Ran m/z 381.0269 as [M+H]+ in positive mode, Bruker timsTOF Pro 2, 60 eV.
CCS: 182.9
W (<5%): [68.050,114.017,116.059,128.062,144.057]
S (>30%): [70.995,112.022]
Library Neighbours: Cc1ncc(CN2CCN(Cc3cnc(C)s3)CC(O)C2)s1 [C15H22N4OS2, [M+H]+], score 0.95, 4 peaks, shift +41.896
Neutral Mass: 380.0194
Formula: C16H17BrN2O2S
Rdbe: 9
Groups: carboxylic acid; tertiary amine; benzene ring; pyrrolidine; thiazole; aryl bromide
Smiles: Cc1ncc(CN2CC(C(=O)O)C(c3ccc(Br)cc3)C2)s1
Name: (3S,4R)-4-(4-bromophenyl)-1-[(2-methyl-1,3-thiazol-5-yl)methyl]pyrrolidine-3-carboxylic acid
